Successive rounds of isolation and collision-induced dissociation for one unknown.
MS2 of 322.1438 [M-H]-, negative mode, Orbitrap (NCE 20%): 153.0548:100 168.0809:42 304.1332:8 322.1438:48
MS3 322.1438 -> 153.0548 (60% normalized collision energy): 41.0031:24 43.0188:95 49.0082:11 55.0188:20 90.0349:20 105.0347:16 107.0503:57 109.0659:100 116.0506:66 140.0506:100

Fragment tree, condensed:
C20H20NO3- -(C12H11N)-> C8H9O3-
formula	C20H21NO3
smiles	O=C(O)C1CCCCC1C(=O)Nc1ccccc1-c1ccccc1
